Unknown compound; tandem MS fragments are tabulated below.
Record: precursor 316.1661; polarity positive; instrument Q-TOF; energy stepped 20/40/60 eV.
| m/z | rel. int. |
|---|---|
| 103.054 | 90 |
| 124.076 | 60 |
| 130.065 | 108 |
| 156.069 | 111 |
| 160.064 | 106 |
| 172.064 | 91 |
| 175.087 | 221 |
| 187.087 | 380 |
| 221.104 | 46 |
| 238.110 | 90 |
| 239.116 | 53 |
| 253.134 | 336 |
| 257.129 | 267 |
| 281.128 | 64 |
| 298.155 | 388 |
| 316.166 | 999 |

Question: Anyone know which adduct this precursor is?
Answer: [M+H]+
Question: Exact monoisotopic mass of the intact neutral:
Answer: 315.1583
Question: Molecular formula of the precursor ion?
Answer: C17H22N3O3+
Question: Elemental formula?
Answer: C17H21N3O3
Question: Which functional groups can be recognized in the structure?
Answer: amide, alcohol, methoxy, aniline nitrogen, benzene ring, pyridine, piperidine
Question: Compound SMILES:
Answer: COc1cccc2c(N3CCCC(O)(CC(N)=O)C3)nccc12
